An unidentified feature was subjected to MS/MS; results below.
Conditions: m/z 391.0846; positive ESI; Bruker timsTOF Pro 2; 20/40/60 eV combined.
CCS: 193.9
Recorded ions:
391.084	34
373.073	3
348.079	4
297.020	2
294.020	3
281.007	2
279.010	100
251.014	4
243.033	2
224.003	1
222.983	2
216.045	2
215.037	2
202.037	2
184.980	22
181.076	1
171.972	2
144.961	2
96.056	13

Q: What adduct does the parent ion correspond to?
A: [M+H]+
Q: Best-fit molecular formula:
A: C17H16Cl2N6O
Q: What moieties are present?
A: amide, benzene ring, pyrazole, aryl chloride
Q: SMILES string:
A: Cn1ncc(CNC(=O)c2nn(-c3ccc(Cl)cc3Cl)c3c2CCC3)n1
